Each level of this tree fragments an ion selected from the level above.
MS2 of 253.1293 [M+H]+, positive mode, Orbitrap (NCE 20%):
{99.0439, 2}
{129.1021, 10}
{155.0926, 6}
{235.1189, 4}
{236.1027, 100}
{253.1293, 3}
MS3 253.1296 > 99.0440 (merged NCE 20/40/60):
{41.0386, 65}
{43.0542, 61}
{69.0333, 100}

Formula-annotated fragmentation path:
C11H17N4O3+ -(C6H10N4O)-> C5H7O2+
FORMULA	C11H16N4O3
SMILES	CCn1cc(NC(=O)C2CCOC2)c(C(N)=O)n1
